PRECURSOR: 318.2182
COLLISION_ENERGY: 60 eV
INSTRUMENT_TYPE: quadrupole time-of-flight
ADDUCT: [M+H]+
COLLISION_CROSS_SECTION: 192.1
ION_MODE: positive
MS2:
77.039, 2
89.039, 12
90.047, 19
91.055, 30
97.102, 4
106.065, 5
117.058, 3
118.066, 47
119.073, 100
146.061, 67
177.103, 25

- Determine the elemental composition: C18H27N3O2
- Putative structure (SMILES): CNC(=O)Cc1ccc(NCC(=O)NC2CCCCC2C)cc1
